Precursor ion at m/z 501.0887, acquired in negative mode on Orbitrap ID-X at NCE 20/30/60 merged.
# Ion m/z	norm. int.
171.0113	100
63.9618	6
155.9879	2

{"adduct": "[M+HCOO]-", "formula": "C23H21ClN2O4S", "groups": "amide; methoxy; aniline nitrogen; sulfonamide; benzene ring; aryl chloride", "smiles": "COc1ccc(S(=O)(=O)N2CCCc3cc(NC(=O)c4ccccc4Cl)ccc32)cc1"}
